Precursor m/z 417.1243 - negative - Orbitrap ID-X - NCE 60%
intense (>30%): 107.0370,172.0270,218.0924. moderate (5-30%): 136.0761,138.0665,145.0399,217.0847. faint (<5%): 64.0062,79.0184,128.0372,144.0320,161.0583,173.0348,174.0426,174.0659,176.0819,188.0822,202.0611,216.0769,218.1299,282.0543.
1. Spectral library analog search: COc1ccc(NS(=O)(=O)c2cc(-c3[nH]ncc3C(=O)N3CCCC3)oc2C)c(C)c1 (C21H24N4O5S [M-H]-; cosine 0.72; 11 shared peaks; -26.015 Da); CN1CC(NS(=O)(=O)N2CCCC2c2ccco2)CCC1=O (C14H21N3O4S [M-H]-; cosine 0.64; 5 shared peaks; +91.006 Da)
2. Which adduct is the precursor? [M-H]-
3. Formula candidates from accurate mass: C20H28Cl2O5 (+0.5 ppm), C19H28ClO6P (+0.9 ppm), C19H22N4O5S (+1.2 ppm), C17H30ClF2O3PS (+1.4 ppm), C22H27ClN2S2 (+2.8 ppm); 103 CHNOPSFCl formulas within 5 ppm
4. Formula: C19H22N4O5S
5. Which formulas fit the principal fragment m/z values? 282.0543 C11H12N3O4S-; 216.0769 C11H10N3O2-
6. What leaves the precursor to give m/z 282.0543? C8H9NO
7. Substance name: 5-{4-[(4-ETHOXYPHENYL)SULFAMOYL]-5-METHYLFURAN-2-YL}-N,N-DIMETHYL-1H-PYRAZOLE-4-CARBOXAMIDE
8. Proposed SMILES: CCOc1ccc(NS(=O)(=O)c2cc(-c3[nH]ncc3C(=O)N(C)C)oc2C)cc1
